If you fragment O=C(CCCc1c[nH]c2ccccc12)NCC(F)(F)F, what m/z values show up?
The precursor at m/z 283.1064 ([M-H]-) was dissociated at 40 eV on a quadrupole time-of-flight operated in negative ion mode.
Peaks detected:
68.9965 54 CF3-
93.0158 5 C3H3F2O-
116.0507 74 C8H6N-
128.0500 11 C9H6N-
130.0659 10 C9H8N-
141.0467 6
142.0665 32 C10H8N-
154.0677 5
155.0742 21
156.0817 100 C11H10N-
166.0661 18 C12H8N-
167.0629 12
168.0816 16 C12H10N-
180.0690 5
182.0617 7 C12H8NO-
184.0763 48 C12H10NO-
195.0561 11
195.0927 30 C13H11N2-
213.1038 22 C13H13N2O-
223.0862 5 C14H11N2O-
CCS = 154.9
